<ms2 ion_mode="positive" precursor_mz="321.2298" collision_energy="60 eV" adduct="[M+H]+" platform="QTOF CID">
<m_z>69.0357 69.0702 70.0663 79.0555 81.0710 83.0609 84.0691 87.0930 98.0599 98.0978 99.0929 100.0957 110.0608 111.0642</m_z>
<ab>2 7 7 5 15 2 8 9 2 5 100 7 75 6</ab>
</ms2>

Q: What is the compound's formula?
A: C17H28N4O2
Q: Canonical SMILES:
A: Cc1nc(CN2CCN(C(=O)C3(CN)CCCC3)CC2)oc1C
